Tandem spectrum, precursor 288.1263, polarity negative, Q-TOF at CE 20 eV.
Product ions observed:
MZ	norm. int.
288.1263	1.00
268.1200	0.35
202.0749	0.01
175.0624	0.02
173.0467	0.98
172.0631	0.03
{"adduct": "[M-H]-", "formula": "C14H16FN5O", "smiles": "Cc1nc2ccc(NC(=O)N3CC(F)(C4CC4)C3)cn2n1", "name": "3-cyclopropyl-3-fluoro-N-{2-methyl-[1,2,4]triazolo[1,5-a]pyridin-6-yl}azetidine-1-carboxamide"}
